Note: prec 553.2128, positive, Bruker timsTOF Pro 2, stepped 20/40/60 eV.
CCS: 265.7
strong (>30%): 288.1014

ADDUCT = [2M+Na]+
FORMULA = C14H16FNO3
